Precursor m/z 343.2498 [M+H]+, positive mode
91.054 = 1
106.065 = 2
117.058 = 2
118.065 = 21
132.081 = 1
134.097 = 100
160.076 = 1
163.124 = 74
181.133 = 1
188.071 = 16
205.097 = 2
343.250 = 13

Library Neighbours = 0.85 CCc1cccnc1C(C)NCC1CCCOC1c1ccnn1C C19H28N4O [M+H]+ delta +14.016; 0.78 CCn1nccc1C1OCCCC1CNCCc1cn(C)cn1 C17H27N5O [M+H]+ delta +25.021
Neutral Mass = 342.2420
Candidate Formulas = C12H32ClFN8 (+0.8 ppm), C20H30N4O (+1.6 ppm), C10H31FN10S (-3.7 ppm), C13H27FN10 (+6.1 ppm); 14 CHNOPSFCl formulas within 10 ppm
Formula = C20H30N4O
Fragments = 163.124 C10H15N2+, 134.097 C9H12N+, 118.065 C8H8N+
Smiles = CCc1cccnc1C(C)NCC1CCCOC1c1cnn(CC)c1
Instrument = Bruker timsTOF Pro 2
Collision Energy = 20/40/60 eV combined
Ccs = 187.1
